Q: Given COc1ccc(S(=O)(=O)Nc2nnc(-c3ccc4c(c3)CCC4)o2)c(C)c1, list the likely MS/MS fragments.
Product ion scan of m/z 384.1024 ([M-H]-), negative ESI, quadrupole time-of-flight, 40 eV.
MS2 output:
- major: 225.034,210.011,185.028 [C8H9O3S-],121.066 [C8H9O-]
- moderate: 199.075,146.049 [C8H6N2O-]
- minor: 170.005,63.963 [O2S-]
